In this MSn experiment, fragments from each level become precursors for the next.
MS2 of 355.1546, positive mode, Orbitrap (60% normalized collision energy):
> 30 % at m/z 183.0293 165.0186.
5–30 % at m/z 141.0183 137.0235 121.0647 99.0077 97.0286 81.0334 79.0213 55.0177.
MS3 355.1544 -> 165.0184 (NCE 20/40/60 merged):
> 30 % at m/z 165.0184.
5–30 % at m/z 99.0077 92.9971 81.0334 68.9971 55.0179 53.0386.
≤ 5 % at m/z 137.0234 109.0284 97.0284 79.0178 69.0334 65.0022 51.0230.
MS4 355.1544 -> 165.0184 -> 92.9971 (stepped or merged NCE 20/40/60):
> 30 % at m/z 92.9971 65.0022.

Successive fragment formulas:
C21H23O5+ -(C13H18O)-> C8H5O4+ -(C3H4O2)-> C5HO2+
Adduct: [M+H]+
Formula: C21H22O5
Class: Flavans
Smiles: C(C=C(C)C)c1c(O)cc2c(c1O)C(=O)CC(c1ccc(OC)cc1)O2
